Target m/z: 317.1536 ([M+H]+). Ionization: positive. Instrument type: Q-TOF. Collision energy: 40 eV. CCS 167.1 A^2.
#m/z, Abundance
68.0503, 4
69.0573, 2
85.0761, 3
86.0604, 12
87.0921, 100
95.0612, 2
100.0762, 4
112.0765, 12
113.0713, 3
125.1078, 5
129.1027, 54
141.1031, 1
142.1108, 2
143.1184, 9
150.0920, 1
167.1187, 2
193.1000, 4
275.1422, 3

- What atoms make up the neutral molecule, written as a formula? C14H24N2O4S
- SMILES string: CC(=O)N1CCN(C(=O)C(C)S(=O)(=O)C2CCCC2)CC1
